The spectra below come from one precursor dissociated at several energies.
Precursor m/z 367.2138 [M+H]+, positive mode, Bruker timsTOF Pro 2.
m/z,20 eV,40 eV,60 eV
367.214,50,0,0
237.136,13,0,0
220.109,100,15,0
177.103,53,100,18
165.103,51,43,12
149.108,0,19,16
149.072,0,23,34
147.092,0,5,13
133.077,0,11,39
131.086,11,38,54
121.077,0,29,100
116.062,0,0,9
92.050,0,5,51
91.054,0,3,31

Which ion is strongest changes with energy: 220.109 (C11H14N3O2+) at the low end, 121.077 (C7H9N2+) at the high end.
FRAGMENTS: 237.136 C11H17N4O2+; 220.109 C11H14N3O2+; 177.103 C10H13N2O+; 165.103 C9H13N2O+; 149.108 C9H13N2+; 149.072 C8H9N2O+; 147.092 C9H11N2+; 133.077 C8H9N2+
FORMULA: C21H26N4O2
SMILES: O=C(NCc1cccnc1N1CCOCC1)NC1CCCc2ccccc21
NAME: 3-{[2-(morpholin-4-yl)pyridin-3-yl]methyl}-1-(1,2,3,4-tetrahydronaphthalen-1-yl)urea
